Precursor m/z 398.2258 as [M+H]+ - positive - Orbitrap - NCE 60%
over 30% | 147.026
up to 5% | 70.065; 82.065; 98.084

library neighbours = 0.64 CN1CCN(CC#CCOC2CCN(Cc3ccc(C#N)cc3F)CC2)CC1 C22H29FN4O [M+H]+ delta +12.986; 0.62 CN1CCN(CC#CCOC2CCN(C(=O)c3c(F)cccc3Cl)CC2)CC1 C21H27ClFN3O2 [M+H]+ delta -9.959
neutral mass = 397.2188
candidate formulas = C15H27N9O4 (-0.2 ppm), C23H31N3OS (-0.7 ppm), C17H34Cl2FN5 (+2.5 ppm), C20H29F6N (-4.8 ppm); 29 CHNOPSFCl formulas within 5 ppm
formula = C23H31N3OS
groups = tertiary amine; benzene ring; piperidine; piperazine; thiophene; alkyne
name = 1-[4-({1-[(1-benzothiophen-3-yl)methyl]piperidin-4-yl}oxy)but-2-yn-1-yl]-4-methylpiperazine
smiles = CN1CCN(CC#CCOC2CCN(Cc3csc4ccccc34)CC2)CC1
